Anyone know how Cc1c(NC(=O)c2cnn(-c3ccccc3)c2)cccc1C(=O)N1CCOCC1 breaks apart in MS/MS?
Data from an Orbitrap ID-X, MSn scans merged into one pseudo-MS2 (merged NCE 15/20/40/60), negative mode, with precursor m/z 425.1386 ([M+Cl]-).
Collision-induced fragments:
50.0033 -> 44 = C3N- | 92.0505 -> 23 | 143.0613 -> 82 = C9H7N2- | 150.0556 -> 7 | 163.0331 -> 9 | 357.0583 -> 17 | 389.1619 -> 100 = C22H21N4O3- | 425.1383 -> 12
